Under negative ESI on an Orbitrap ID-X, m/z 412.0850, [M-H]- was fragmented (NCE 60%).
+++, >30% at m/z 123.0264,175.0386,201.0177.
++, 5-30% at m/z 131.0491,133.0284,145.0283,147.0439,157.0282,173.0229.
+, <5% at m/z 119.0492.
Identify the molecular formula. C21H19NO6S
Rings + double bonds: 13
Based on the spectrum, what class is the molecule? Carboxylic acids and derivatives
Can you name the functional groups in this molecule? carboxylic acid; amide; phenol; thioether; benzene ring
Structure, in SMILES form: O=C(Cc1cc(=O)oc2cc(O)ccc12)NC(CSCc1ccccc1)C(=O)O
Structure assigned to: EiM07-29661
